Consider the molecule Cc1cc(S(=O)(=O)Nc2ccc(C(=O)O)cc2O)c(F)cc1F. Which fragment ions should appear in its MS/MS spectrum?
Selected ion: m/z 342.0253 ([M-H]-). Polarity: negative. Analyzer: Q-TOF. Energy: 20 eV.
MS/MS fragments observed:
190.999  100%;
342.025  65%;
150.019  45%;
127.036  23%;
322.019  13%;
106.029  9%
